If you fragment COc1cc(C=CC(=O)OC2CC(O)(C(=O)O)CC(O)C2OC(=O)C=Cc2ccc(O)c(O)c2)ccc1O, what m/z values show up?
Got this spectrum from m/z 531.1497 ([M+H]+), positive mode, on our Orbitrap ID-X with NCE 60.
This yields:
TALL (above 30% of base peak): m/z 145.0282 177.0546 117.0332
MEDIUM (5-30%): m/z 163.0388 149.0595 135.0439 89.0383
